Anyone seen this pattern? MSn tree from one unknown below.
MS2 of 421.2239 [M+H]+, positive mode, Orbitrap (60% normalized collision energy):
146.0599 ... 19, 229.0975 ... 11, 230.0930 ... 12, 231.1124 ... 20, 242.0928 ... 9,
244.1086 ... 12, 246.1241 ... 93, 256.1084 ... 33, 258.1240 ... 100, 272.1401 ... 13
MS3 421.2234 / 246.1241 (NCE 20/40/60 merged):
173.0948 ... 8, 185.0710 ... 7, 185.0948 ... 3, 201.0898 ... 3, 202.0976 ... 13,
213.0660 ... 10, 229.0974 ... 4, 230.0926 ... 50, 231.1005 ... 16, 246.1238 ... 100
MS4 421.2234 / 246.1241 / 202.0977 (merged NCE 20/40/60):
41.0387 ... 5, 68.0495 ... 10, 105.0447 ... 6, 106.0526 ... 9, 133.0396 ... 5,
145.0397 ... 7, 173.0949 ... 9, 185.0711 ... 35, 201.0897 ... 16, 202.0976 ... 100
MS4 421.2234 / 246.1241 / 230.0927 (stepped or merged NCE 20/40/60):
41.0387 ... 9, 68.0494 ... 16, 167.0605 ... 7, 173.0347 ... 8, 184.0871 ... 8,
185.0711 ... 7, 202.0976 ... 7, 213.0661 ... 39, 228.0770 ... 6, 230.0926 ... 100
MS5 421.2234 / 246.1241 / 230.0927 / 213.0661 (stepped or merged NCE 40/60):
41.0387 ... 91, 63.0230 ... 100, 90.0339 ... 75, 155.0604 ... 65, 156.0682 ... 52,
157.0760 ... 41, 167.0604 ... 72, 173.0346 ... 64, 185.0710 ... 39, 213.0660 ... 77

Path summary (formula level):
C24H29N4O3+, minus C11H13NO gives C13H16N3O2+, minus C2H4O gives C11H12N3O+
C24H29N4O3+, minus C11H13NO gives C13H16N3O2+, minus CH4 gives C12H12N3O2+, minus H3N gives C12H9N2O2+
Give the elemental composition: C24H28N4O3
Proposed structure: COc1ccccc1N1CCN(c2nc(C3CC3)nc3cc(OC)c(OC)cc23)CC1
